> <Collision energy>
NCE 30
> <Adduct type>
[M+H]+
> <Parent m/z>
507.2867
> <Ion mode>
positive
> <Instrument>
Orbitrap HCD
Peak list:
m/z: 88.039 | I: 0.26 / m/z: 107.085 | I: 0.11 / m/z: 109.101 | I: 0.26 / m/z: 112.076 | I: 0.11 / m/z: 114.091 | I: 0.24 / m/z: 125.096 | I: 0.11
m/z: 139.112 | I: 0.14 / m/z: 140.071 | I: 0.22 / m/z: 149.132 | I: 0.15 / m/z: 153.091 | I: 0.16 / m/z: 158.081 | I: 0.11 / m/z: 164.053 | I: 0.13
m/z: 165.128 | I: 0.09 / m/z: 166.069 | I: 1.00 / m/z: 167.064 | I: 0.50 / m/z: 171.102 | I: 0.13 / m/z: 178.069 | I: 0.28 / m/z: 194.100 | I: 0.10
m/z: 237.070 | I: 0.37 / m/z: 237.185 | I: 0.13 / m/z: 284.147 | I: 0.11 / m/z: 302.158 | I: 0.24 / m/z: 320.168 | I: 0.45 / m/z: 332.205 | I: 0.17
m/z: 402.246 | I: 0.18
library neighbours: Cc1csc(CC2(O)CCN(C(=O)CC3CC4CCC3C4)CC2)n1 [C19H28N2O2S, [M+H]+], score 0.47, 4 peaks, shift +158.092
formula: C27H42N2O5S
class: Epothilones and analogues
name: Ixabepilone
smiles: CC(=Cc1csc(C)n1)C1CC2OC2(C)CCCC(C)C(O)C(C)C(=O)C(C)(C)C(O)CC(=O)N1
